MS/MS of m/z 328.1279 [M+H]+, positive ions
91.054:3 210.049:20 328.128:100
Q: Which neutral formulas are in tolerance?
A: C18H18FN3S (+0.2 ppm), C7H18ClF4N7O (+2.7 ppm), C9H18F5N3O4 (-3.4 ppm); 27 CHNOPSFCl formulas within 5 ppm
Q: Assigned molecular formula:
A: C18H18FN3S
Q: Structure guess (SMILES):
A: Cc1nnc(SCCCc2ccccc2)n1-c1ccc(F)cc1
Q: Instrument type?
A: Orbitrap ID-X
Q: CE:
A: 20% (normalized)
